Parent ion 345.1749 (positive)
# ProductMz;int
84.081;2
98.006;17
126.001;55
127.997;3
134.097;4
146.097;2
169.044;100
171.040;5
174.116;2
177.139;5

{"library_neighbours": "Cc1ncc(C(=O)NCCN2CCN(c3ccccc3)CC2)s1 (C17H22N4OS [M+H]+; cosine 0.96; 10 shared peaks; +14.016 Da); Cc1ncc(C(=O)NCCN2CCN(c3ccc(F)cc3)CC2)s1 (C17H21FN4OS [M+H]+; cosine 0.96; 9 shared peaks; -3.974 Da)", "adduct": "[M+H]+", "formula": "C18H24N4OS", "fragments": "177.139 C11H17N2+, 169.044 C7H9N2OS+, 134.097 C9H12N+, 126.001 C5H4NOS+, 98.006 C4H4NS+", "rdbe": "9", "groups": "amide; tertiary amine; aniline nitrogen; benzene ring; piperazine; thiazole", "smiles": "Cc1cccc(N2CCN(CCNC(=O)c3cnc(C)s3)CC2)c1", "instrument": "Bruker timsTOF Pro 2", "collision_energy": "40 eV", "ccs": "191.5"}
